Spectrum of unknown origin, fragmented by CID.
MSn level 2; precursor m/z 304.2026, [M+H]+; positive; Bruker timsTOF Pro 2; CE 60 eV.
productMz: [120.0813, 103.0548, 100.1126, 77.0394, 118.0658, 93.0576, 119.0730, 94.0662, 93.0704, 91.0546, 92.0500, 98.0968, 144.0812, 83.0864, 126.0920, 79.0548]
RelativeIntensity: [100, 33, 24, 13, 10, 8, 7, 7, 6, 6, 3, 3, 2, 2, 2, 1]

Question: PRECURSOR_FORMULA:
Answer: C17H26N3O2+
Question: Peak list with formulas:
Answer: 120.0813 C8H10N+, 103.0548 C8H7+, 100.1126 C6H14N+
Question: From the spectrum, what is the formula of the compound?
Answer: C17H25N3O2
Question: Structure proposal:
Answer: CC(=O)Nc1cccc(C(C)NC(=O)N2CCCCCC2)c1
